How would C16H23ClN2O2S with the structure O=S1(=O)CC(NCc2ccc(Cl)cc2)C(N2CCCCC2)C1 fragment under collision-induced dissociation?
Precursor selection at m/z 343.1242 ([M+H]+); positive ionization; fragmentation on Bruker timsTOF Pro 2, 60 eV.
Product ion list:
mz,intensity,formula
84.082,3,C5H10N+
89.039,13,C7H5+
96.082,2,C6H10N+
99.000,8,
112.113,4,C7H14N+
125.016,100,C7H6Cl+
138.128,9,C9H16N+
Collision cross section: 175.5
